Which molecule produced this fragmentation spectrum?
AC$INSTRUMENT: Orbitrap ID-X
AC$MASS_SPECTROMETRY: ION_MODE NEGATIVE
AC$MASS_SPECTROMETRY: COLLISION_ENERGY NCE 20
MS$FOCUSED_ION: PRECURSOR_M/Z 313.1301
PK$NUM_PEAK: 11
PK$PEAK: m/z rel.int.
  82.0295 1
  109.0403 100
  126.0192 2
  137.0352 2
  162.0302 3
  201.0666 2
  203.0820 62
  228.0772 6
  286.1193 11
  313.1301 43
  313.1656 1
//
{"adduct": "[M-H]-", "neutral_mass": "314.1379", "fragments": "286.1193 C15H16N3O3-; 203.0820 C11H11N2O2-; 109.0403 C5H5N2O-", "formula": "C16H18N4O3", "smiles": "C1CCN(C(=O)c2cncc(O)c2)C(c2noc(C3CC3)n2)C1"}
